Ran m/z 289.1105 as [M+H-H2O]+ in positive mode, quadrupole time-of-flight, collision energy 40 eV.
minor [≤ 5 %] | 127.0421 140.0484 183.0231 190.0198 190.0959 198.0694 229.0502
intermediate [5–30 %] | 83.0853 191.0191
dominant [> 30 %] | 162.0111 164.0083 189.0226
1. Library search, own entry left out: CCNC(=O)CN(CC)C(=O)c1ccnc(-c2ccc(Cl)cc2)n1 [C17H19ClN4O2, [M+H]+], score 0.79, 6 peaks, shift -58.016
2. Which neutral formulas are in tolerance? C8H21Cl2FN6O (0.0 ppm), C16H19ClN2O2 (+0.9 ppm), C10H14N10S (+4.7 ppm); 46 CHNOPSFCl formulas within 10 ppm
3. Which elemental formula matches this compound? C16H19ClN2O2
4. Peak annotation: 189.0226 C10H6ClN2+; 162.0111 C9H5ClN+; 83.0853 C6H11+
5. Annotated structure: CC(C)CC(CO)NC(=O)c1cc(Cl)c2ccccc2n1
6. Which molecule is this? 4-chloro-N-(1-hydroxy-4-methylpentan-2-yl)quinoline-2-carboxamide
